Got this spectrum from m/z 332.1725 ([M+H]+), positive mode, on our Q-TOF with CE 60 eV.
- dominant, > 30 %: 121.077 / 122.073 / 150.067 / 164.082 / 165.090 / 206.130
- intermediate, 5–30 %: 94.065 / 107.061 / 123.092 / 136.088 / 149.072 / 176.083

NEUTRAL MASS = 331.1644
PRECURSOR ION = C16H22N5O3+
FRAGMENTS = 206.130 C11H16N3O+, 150.067 C7H8N3O+, 121.077 C7H9N2+
FORMULA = C16H21N5O3
RDBE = 9
GROUPS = amide, tertiary amine
SMILES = CCC(C(=O)Nc1cc(C)on1)N1CCc2nn(C)c(=O)cc2C1
